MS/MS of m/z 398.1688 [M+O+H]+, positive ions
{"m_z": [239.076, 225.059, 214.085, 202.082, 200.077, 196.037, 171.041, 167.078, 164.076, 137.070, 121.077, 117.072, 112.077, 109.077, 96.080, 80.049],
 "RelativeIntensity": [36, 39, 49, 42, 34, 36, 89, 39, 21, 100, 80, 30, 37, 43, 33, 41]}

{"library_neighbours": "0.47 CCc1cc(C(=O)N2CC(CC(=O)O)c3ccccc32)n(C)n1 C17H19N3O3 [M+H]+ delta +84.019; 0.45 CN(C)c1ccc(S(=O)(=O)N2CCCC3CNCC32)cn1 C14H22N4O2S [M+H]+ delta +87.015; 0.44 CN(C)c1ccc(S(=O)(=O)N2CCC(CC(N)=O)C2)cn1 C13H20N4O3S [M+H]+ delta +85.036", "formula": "C19H22F3N3O2", "fragments": "214.085 C13H12NO2+, 171.041 C9H6F3+, 137.070 C7H9N2O+", "rdbe": "9", "smiles": "C(F)(F)(F)c1ccc(C(C)(C)c2nc(C3CN4CCCC4CO3)no2)cc1", "instrument": "Bruker timsTOF Pro 2", "collision_energy": "60 eV", "ccs": "189.6"}
